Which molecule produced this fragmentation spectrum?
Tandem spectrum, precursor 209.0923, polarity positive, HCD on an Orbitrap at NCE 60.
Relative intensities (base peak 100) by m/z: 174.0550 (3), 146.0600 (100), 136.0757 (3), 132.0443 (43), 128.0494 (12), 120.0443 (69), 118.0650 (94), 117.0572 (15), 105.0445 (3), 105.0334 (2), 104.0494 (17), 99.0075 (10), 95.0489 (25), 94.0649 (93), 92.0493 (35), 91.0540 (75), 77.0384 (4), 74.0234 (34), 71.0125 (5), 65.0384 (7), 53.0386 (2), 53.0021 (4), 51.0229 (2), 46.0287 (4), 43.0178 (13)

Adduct [M+H]+ -> M = 209.0923 - 1.0073 = 208.0850 Da
Searched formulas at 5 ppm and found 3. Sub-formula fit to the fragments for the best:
C10H12N2O3 +1.1 ppm, 98%
C8H14F2N2S +2.2 ppm, 17%
C7H13FN2O4 -4.4 ppm, 8%
C10H12N2O3 explains m/z 146.0600 as C9H8NO+, a fragment for which C8H14F2N2S has no subformula.
Fragment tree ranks C10H12N2O3 first (+1.1 ppm, RDBE 6).
With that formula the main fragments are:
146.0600 C9H8NO+, loss of CH5NO2
132.0443 C8H6NO+, loss of C2H7NO2
120.0443 C7H6NO+, loss of C3H7NO2
118.0650 C8H8N+, loss of C2H5NO3
94.0649 C6H8N+, loss of C4H5NO3
92.0493 C6H6N+, loss of C4H7NO3
91.0540 C7H7+, loss of C3H6N2O3
Conclusion: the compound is C(=O)(CC(N)C(=O)O)c1ccccc1N, formula C10H12N2O3.
From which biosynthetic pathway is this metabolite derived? Amino acids and Peptides > Small peptides > Aminoacids
